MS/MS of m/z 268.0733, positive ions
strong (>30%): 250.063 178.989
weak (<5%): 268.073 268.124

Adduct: [M+H]+. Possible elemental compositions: C12H14NO4P (-0.1 ppm), C13H14ClNO3 (-0.7 ppm), C8H15Cl2N5O (+2.5 ppm), C9H12F3N3OS (+2.6 ppm), C14H9F4N (-4.1 ppm); 15 CHNOPSFCl formulas within 5 ppm. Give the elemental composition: C13H14ClNO3. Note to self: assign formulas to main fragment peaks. 250.063 C13H13ClNO2+, 178.989 C9H4ClO2+. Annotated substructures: amide, alcohol, benzene ring, furan, aryl chloride. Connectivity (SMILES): CC(C)(O)CNC(=O)c1ccc(Cl)c2occc12. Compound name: 7-chloro-N-(2-hydroxy-2-methylpropyl)-1-benzofuran-4-carboxamide. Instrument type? Orbitrap ID-X. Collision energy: NCE 15%.
